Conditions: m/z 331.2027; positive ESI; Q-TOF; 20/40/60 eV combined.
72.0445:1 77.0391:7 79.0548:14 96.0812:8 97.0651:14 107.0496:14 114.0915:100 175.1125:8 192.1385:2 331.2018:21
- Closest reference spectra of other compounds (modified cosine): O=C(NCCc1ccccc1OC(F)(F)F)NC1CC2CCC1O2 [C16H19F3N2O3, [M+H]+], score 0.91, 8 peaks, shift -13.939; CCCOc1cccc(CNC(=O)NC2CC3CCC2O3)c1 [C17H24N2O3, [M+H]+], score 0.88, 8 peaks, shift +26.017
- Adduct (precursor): [M+H]+
- Formulas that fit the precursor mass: C9H27FN8O2S (-2.3 ppm), C19H26N2O3 (+3.3 ppm), C9H24F2N8O3 (+4.5 ppm), C12H23FN8O2 (+7.9 ppm); 26 CHNOPSFCl formulas within 10 ppm
- Assigned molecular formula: C19H26N2O3
- Which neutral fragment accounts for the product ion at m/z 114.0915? C13H15NO2
- Structurally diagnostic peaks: 77.0391 = phenyl
- Groups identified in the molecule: urea, benzene ring
- Which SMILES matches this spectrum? O=C(NCc1cccc(OC2CCCC2)c1)NC1CC2CCC1O2
